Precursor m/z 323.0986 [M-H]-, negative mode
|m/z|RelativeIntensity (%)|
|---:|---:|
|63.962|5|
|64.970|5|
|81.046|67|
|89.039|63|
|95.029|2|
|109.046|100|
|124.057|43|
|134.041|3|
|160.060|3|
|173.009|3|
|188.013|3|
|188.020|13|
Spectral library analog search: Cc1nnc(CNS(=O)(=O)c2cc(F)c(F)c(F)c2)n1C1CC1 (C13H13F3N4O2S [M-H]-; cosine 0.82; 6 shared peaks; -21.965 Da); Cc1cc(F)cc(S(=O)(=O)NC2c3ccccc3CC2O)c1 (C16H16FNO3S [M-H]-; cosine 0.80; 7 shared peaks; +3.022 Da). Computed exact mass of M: 324.1056. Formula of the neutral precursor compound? C14H17FN4O2S. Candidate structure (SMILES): Cc1c(F)cccc1S(=O)(=O)NCc1nnc(C)n1C1CC1. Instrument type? Bruker timsTOF Pro 2. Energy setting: 60 eV. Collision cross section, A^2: 172.8.
